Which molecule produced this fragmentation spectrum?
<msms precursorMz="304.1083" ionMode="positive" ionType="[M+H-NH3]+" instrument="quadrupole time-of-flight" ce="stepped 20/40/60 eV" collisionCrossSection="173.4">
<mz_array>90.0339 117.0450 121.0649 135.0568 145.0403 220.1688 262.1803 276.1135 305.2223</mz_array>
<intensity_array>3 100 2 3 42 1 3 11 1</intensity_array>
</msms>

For [M+H-NH3]+ the neutral molecule weighs 304.1083 + 16.0193 = 320.1276.
Only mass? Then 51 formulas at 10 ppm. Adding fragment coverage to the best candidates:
C9H18FN8O2P +0.4 ppm, 97%
C18H16N4O2 +0.8 ppm, 97%
C15H17FN4O3 -2.8 ppm, 97%
C13H16F4N4O +4.8 ppm, 97%
C11H13FN10O +5.6 ppm, 97%
Candidate C18H16N4O2 preferred (+0.8 ppm, RDBE 13); candidates such as C15H17FN4O3 achieve the same coverage only with more heteroatom kinds.
Interpretation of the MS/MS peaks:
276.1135 C17H14N3O+, loss of carbon monoxide (CO)
145.0403 C8H5N2O+, loss of C10H9NO
117.0450 C7H5N2+, loss of C11H9NO2
Which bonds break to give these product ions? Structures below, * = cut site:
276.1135 *C1Cc2ccccc2CN1C(=O)c1ccc2cc[nH]c2n1
145.0403 *C(=O)c1ccc2cc[nH]c2n1
117.0450 *c1ccc2cc[nH]c2n1
Identified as NC(=O)C1Cc2ccccc2CN1C(=O)c1ccc2cc[nH]c2n1 (molecular formula C18H16N4O2).
